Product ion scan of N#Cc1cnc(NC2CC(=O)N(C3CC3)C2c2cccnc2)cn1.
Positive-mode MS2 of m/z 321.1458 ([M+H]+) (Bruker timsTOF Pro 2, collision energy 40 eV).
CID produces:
│ mass/charge │ abundance % │
│ 80.049 │ 13 │
│ 91.055 │ 23 │
│ 92.050 │ 16 │
│ 117.057 │ 34 │
│ 118.066 │ 96 │
│ 120.081 │ 17 │
│ 145.077 │ 53 │
│ 156.081 │ 12 │
│ 173.108 │ 100 │
│ 201.103 │ 50 │
│ 222.078 │ 62 │
Collision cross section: 187.2
